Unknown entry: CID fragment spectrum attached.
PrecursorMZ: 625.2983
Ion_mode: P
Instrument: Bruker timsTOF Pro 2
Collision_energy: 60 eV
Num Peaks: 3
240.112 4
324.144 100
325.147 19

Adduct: [2M+Na]+
Neutral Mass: 301.1539
Precursor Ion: C30H38N10NaO4+
Fragments: 324.144 C15H19N5NaO2+, 240.112 C12H15N3NaO+
Formula: C15H19N5O2
Rdbe: 9
Groups: amide; pyrrolidine; imidazole
Smiles: Cc1noc(C23CCCC2CN(C(=O)c2c[nH]c(C)n2)C3)n1
